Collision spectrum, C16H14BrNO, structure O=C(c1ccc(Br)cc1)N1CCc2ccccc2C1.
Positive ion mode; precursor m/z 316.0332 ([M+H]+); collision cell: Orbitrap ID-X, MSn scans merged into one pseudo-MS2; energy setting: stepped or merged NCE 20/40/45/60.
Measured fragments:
m/e: 182.9441 76.0306 316.0333 172.9596 75.0228 94.0412 154.9490 50.0151 160.0755
relative abundance: 100 48 46 28 23 13 9 6 2
